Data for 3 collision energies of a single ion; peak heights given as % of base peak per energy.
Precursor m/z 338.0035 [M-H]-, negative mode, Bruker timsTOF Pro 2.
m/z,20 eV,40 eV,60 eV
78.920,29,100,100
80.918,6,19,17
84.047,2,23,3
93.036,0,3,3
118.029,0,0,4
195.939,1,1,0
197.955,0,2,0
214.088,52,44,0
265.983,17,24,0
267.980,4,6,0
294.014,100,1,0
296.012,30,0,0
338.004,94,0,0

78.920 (Br-) becomes the base peak at high energy, while 294.014 (C13H13BrNO2-) holds that role at low energy.
{"fragments": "294.014 C13H13BrNO2-, 265.983 C11H9BrNO2-, 214.088 C13H12NO2-, 84.047 C4H6NO-, 78.920 Br-", "formula": "C14H14BrNO4", "smiles": "O=C(O)C1(C(=O)NC2CCOc3c(Br)cccc32)CC1"}
